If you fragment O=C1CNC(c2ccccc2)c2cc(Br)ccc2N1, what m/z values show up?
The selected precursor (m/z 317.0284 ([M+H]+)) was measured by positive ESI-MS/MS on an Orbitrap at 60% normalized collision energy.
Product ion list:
s, above 30% of base peak	91.054 [C7H7+]	180.081 [C13H10N+]	181.088 [C13H11N+]
m, 5-30%	260.007 [C13H11BrN+]	193.088 [C14H11N+]	209.955 [C8H5BrNO+]
w, below 5%	220.075 [C15H10NO+]	65.038	257.991 [C13H9BrN+]	159.056 [C9H7N2O+]
